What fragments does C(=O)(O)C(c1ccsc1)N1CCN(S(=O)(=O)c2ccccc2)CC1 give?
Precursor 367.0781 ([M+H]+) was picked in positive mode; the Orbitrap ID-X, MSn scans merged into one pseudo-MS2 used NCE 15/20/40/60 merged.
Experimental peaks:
Large:
85.010 [C4H5S+] 85.076 [C4H9N2+] 86.084 [C4H10N2+] 113.005 [C5H5OS+] 141.000 [C6H5O2S+] 227.085 [C10H15N2O2S+] 367.078 [C16H19N2O4S2+]
Medium:
44.049 [C2H6N+] 44.979 57.057 [C3H7N+] 83.060 [C4H7N2+]
Small:
56.049 [C3H6N+] 84.068 [C4H8N2+] 225.070 [C10H13N2O2S+]
